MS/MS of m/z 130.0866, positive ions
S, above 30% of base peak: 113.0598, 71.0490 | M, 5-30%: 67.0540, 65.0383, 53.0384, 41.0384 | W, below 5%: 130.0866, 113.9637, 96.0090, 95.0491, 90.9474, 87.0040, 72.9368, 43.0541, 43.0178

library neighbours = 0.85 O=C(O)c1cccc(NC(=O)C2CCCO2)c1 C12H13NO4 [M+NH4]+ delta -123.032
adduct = [M+H]+
formula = C6H11NO2
fragments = 113.0598 C6H9O2+; 71.0490 C4H7O+; 41.0384 C3H5+
class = Amino acids, peptides, and analogues
name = vigabatrin
smiles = C(N)(C=C)CCC(=O)O
instrument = Orbitrap ID-X
collision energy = NCE 15/20/60 merged
